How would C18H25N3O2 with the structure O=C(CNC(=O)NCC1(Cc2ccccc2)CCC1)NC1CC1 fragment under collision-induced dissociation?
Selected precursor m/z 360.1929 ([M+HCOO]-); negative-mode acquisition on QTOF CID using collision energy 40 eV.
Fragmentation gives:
113.072=100
111.057=18
95.061=7
